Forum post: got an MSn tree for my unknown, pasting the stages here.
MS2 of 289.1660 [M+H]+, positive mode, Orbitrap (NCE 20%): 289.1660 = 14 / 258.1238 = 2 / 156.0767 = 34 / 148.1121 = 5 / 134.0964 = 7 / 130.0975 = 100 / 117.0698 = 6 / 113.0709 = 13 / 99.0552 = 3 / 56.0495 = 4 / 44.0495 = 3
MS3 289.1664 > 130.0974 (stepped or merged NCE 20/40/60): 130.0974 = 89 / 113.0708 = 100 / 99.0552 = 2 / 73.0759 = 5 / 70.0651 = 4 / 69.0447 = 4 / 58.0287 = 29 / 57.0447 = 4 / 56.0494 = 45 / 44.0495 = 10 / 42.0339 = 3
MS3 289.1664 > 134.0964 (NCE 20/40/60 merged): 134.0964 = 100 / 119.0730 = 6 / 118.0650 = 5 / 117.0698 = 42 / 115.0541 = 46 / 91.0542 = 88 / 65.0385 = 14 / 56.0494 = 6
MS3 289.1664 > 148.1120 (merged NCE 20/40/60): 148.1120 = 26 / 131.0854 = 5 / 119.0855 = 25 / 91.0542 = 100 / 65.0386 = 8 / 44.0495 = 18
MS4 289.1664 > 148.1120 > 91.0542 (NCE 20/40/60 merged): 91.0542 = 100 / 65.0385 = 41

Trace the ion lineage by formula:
C15H21N4O2+ -(C10H9NO)-> C5H12N3O+
C15H21N4O2+ -(C6H9N3O2)-> C9H12N+
Question: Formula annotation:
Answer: C15H20N4O2
Question: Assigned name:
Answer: 3-[(methylcarbamoyl)amino]-N-[(1R,2S)-2-phenylcyclopropyl]azetidine-1-carboxamide
Question: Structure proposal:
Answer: CNC(=O)NC1CN(C(=O)NC2CC2c2ccccc2)C1
